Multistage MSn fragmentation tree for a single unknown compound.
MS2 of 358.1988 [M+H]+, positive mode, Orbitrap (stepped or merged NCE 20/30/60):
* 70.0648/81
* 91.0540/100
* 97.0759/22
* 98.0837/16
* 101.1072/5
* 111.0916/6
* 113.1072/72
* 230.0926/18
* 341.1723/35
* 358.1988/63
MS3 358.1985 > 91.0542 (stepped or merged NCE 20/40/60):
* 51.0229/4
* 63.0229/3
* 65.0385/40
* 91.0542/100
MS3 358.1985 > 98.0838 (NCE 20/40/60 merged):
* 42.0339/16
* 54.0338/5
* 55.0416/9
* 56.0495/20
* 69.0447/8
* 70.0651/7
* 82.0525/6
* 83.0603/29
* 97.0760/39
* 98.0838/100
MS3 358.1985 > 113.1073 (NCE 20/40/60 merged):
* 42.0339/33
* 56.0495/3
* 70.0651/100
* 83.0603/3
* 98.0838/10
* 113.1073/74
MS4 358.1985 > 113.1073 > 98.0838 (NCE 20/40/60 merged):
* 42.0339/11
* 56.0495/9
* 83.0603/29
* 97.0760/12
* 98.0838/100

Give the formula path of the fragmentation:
C17H24N7O2+ -(C10H17N7O2)-> C7H7+
C17H24N7O2+ -(C12H14N5O2)-> C5H10N2+
C17H24N7O2+ -(C11H11N5O2)-> C6H13N2+ -(CH3)-> C5H10N2+
- Formula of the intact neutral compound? C17H23N7O2
- Annotated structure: CN1CCN(CC(=O)Nc2c(C(N)=O)nnn2Cc2ccccc2)CC1
